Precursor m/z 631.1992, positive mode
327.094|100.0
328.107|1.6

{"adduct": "[2M+Na]+", "formula": "C16H17FN2OS", "instrument": "Bruker timsTOF Pro 2", "collision_energy": "40 eV", "ccs": "239.7"}
